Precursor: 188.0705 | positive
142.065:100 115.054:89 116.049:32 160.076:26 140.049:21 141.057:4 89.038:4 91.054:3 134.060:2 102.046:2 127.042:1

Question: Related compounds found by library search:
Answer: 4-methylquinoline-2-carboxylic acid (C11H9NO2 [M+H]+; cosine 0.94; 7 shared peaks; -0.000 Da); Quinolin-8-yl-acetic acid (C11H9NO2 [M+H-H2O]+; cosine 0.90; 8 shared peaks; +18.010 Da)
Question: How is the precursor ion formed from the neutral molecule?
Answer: [M+H]+
Question: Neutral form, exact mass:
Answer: 187.0633
Question: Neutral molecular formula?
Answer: C11H9NO2
Question: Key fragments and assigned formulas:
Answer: 160.076 C10H10NO+, 142.065 C10H8N+, 140.049 C10H6N+
Question: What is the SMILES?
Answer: Cc1ccc2nc(C(=O)O)ccc2c1
Question: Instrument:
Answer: Orbitrap ID-X
Question: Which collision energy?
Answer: NCE 60%
